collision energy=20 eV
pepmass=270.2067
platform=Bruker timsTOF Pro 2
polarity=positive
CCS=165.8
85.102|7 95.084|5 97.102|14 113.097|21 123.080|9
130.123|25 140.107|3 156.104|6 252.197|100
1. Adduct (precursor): [M+H]+
2. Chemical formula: C15H27NO3
3. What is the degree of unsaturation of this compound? 3
4. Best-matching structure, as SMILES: CC(NC(=O)CC1(O)CCCCC1)C1CCOCC1
